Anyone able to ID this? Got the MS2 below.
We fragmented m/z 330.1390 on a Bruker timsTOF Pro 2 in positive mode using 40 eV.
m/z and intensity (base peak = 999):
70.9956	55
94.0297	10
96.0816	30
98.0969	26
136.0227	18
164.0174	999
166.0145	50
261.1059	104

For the [M+H]+ case the neutral comes to 330.1390 - 1.0073 = 329.1317 Da.
Formula: C16H19N5OS, +2.1 ppm, RDBE 10 (one of 45 candidates at 10 ppm).
Sub-formulas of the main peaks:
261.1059 C14H17N2OS+, loss of C2H3N3
164.0174 C8H6NOS+, loss of C8H14N4
96.0816 C6H10N+, loss of C10H10N4OS
Bond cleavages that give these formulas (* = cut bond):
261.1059 *CC1CCCCN1Cc1csc(-c2ccco2)n1
164.0174 *Cc1csc(-c2ccco2)n1
Final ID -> c1coc(-c2nc(CN3CCCCC3Cn3cncn3)cs2)c1 | C16H19N5OS
